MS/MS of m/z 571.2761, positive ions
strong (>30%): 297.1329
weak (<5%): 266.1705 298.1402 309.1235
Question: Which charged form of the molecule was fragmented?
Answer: [2M+Na]+
Question: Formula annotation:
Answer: C14H18N4O2
Question: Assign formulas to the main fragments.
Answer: 297.1329 C14H18N4NaO2+
Question: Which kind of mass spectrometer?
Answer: Bruker timsTOF Pro 2
Question: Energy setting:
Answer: 40 eV
Question: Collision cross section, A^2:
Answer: 285.5
